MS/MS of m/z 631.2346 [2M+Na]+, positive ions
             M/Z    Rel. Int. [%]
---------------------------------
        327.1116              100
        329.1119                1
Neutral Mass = 304.1223
Formula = C16H17FN2O3
Fragments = 327.1116 C16H17FN2NaO3+
Instrument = Bruker timsTOF Pro 2
Collision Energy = 40 eV
Ccs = 227.0
